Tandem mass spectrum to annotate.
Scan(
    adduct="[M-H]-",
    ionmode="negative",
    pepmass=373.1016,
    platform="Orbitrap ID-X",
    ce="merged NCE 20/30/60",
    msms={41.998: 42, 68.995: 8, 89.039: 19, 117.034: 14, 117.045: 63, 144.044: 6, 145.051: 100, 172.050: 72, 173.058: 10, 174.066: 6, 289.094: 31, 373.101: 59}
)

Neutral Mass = 374.1103
Diagnostic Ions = 41.998 = cyanate
Formula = C17H13F3N6O
Rdbe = 13
Class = Azoles / Tetrazoles
Smiles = O=C(Cn1nnc(-c2ccccc2)n1)NN=Cc1ccccc1C(F)(F)F
